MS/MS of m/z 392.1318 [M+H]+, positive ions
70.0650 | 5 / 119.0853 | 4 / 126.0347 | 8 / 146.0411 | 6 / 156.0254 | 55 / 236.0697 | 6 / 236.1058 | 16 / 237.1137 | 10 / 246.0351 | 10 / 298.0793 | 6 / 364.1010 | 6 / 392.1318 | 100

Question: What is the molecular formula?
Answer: C21H15F2N5O
Question: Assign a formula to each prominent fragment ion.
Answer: 364.1010 C19H12F2N5O+, 237.1137 C14H13N4+, 236.0697 C13H8N4O+, 156.0254 C7H4F2NO+
Question: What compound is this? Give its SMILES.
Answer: Nc1ccc(F)c(C(=O)c2c[nH]c3ncc(-c4cnc(C5CC5)nc4)cc23)c1F
Question: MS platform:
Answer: Orbitrap ID-X
Question: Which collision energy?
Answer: stepped or merged NCE 20/60
